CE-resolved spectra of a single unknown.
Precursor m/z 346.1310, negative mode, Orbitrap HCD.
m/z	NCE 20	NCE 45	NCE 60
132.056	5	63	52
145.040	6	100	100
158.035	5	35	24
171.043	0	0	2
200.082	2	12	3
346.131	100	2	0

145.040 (C8H5N2O-) becomes the base peak at high energy, while 346.131 (C19H16N5O2-) holds that role at low energy.
{"adduct": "[M-H]-", "fragments": "200.082 C11H10N3O-, 158.035 C8H4N3O-, 145.040 C8H5N2O-, 132.056 C7H6N3-", "formula": "C19H17N5O2", "smiles": "CCC(C(=O)Nc1nc2ccccc2[nH]1)n1cnc2ccccc2c1=O", "name": "N-(1H-benzimidazol-2-yl)-2-(4-oxoquinazolin-3(4H)-yl)butanamide"}
